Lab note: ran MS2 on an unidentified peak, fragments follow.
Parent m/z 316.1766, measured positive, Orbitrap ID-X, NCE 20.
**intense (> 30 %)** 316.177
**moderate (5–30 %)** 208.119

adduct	[M+H]+
precursor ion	C16H22N5O2+
formula	C16H21N5O2
rdbe	9
groups	methoxy; benzene ring; morpholine; pyrimidine
smiles	COc1ccc(Cc2c(N)nc(N3CCOCC3)nc2N)cc1
